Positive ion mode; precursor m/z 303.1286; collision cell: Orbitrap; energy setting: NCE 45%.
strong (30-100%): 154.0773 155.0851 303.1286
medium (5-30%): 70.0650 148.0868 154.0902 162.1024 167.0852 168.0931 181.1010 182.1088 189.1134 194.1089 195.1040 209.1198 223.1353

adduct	[M+H]+
formula	C12H19FN4O2S
precursor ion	C12H20FN4O2S+
fragments	209.1198 C10H14FN4+; 168.0931 C8H11FN3+; 154.0773 C7H9FN3+; 148.0868 C8H10N3+; 70.0650 C4H8N+
groups	sulfonamide; pyrrolidine; pyrimidine; aryl fluoride
smiles	CCc1ncnc(N2CCC(N(C)S(C)(=O)=O)C2)c1F
